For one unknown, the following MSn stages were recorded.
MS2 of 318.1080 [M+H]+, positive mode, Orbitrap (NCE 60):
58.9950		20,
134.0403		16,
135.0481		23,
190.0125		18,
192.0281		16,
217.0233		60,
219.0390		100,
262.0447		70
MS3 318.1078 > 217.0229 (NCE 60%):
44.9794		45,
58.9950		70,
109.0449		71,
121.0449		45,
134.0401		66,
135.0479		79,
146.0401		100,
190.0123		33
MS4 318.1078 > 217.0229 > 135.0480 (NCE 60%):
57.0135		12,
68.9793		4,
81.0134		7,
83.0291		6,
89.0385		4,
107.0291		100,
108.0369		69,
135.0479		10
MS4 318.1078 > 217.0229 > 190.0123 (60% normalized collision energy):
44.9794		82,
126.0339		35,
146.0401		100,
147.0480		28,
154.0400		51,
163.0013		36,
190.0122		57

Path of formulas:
C16H17FN3OS+ -(C5H11NO)-> C11H6FN2S+ -(CHN)-> C10H5FNS+
Elemental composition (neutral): C16H16FN3OS
What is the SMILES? CC(C)(C)NC(=O)c1csc2nc(-c3ccc(F)cc3)cn12
